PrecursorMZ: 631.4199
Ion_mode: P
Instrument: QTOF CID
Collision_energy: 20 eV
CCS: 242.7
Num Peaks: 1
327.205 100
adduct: [2M+Na]+
formula: C18H28N2O2
rdbe: 6
